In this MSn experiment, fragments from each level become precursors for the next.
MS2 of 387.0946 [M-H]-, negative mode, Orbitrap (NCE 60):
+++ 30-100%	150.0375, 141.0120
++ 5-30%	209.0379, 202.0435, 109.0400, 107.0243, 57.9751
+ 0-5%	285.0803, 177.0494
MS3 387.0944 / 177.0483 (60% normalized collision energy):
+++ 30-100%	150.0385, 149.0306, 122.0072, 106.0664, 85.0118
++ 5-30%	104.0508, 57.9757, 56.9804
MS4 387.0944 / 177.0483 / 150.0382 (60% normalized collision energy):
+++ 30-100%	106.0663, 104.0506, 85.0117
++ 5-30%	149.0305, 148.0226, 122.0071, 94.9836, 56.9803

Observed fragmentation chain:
C18H19N4O2S2-, minus C9H10N2O2S gives C9H9N2S-, minus CHN gives C8H8NS-
1. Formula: C18H20N4O2S2
2. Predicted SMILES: CCC(Sc1nc(=O)cc(C)[nH]1)C(=O)Nc1sc2c(c1C#N)CCCC2
